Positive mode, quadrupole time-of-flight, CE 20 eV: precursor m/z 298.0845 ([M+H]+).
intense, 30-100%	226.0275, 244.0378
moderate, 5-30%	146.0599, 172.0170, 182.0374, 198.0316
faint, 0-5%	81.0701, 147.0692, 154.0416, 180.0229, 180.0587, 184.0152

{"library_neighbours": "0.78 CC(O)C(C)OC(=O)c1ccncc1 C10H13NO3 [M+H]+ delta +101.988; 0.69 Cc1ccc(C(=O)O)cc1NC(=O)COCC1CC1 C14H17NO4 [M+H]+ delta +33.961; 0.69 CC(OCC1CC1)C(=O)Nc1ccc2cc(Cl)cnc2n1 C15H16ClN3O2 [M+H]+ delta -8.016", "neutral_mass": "297.0768", "formula": "C14H16ClNO4", "fragments": "244.0378 C10H11ClNO4+; 226.0275 C10H9ClNO3+; 198.0316 C9H9ClNO2+; 172.0170 C7H7ClNO2+; 146.0599 C9H8NO+", "groups": "carboxylic acid, amide, benzene ring, aryl chloride", "name": "2-chloro-5-[2-(cyclopropylmethoxy)propanamido]benzoic acid", "smiles": "CC(OCC1CC1)C(=O)Nc1ccc(Cl)c(C(=O)O)c1"}
